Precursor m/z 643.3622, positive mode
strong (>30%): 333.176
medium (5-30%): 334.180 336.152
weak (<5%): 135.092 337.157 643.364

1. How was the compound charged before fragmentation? [2M+Na]+
2. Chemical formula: C14H25F3N2O2
3. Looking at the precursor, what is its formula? C28H50F6N4NaO4+
4. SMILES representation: C1CN(C(=O)NC(CC(C)(C)C)C(F)(F)F)CCC1CO
5. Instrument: Bruker timsTOF Pro 2
6. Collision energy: 20/40/60 eV combined
7. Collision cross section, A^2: 250.7
